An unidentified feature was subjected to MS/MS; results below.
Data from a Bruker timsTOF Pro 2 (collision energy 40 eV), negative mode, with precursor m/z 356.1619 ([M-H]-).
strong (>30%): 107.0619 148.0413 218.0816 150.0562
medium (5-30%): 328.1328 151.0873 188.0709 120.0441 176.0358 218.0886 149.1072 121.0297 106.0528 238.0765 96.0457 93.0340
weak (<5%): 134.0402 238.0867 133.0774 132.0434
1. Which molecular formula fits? C19H23N3O4
2. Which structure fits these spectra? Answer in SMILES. CC(C)n1nccc1C1OCCC1C(=O)NCc1ccc2c(c1)OCO2
